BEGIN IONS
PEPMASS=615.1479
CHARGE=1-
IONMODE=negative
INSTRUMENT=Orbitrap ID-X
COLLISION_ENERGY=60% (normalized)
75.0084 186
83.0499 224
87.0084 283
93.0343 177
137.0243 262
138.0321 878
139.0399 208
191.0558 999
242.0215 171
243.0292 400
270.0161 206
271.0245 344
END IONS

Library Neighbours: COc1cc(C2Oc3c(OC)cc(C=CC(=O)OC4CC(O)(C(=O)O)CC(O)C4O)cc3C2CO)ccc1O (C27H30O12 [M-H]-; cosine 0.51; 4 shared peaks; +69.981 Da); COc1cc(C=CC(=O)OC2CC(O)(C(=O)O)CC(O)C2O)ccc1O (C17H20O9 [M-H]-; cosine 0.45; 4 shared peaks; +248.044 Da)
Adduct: [M+Cl]-
Formula: C27H32O14
Class: Organic oxygen compounds > Organooxygen compounds > Carbohydrates and carbohydrate conjugates
Groups: ester; phenol; alcohol; glycoside; benzene ring
Smiles: O=C(OCC1OC(Oc2ccc(O)cc2COC(=O)C2(O)C(O)CCC(O)C2O)C(O)C(O)C1O)c1ccccc1
